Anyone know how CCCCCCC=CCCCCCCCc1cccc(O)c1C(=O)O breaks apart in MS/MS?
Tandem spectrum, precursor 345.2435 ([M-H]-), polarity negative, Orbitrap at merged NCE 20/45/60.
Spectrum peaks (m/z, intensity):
**LARGE (above 30% of base peak)** 301.252	345.242
**MEDIUM (5-30%)** 106.042	119.050	133.065
**SMALL (below 5%)** 92.026	121.029
